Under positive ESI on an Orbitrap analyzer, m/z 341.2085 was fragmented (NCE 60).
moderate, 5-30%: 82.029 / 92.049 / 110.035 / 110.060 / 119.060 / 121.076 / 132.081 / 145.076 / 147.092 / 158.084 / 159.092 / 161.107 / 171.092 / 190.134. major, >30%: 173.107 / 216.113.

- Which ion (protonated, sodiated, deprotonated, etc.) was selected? [M+H]+
- Exact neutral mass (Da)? 340.2012
- PRECURSOR_FORMULA: C18H25N6O+
- Assign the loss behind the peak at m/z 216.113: C6H11N3
- Which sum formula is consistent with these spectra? C18H24N6O
- Substructures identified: aniline nitrogen, urea, pyridine, pyrrolidine, pyrazole
- Canonical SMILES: CC(C)n1cc(NC(=O)N2Cc3ncccc3N3CCCC3C2)cn1
